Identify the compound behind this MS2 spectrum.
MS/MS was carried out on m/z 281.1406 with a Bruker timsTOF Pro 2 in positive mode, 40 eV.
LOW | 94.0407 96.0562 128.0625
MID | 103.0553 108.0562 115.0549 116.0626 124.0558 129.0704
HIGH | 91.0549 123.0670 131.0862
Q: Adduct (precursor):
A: [M+H]+
Q: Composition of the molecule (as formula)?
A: C16H16N4O
Q: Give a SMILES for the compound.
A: Cn1ccnc1-c1noc(CC2CC2c2ccccc2)n1
